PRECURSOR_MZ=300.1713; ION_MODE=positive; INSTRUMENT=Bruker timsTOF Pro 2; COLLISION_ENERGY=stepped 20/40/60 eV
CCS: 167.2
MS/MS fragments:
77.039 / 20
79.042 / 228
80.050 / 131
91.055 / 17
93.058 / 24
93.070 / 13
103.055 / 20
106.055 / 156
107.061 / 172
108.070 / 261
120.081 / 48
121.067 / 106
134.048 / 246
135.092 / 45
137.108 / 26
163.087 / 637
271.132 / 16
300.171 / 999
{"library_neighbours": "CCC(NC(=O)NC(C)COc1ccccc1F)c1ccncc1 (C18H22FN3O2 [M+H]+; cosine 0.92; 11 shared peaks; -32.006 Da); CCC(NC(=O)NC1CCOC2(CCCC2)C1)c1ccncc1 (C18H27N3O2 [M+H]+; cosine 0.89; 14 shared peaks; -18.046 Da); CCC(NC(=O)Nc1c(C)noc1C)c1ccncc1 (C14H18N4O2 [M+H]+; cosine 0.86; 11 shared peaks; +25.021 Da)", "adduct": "[M+H]+", "formula": "C17H21N3O2", "groups": "phenol, urea, benzene ring, pyridine", "smiles": "c1cnccc1C(CC)NC(=O)NCCc1ccc(O)cc1"}
